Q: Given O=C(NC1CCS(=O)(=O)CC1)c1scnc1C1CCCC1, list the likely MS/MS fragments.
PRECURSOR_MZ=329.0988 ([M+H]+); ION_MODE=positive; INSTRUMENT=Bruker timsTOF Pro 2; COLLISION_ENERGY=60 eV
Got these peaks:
MZ;Intensity
154.0693;1.00
98.0063;0.79
91.0549;0.64
112.0221;0.48
119.0500;0.31
99.0148;0.18
125.0430;0.14
152.0528;0.14
85.0116;0.13
93.0704;0.13
86.0065;0.12
70.9956;0.11
97.0116;0.10
77.0390;0.09
118.0658;0.09
162.0372;0.09
136.0217;0.07
136.0752;0.07
125.0300;0.07
135.0270;0.07
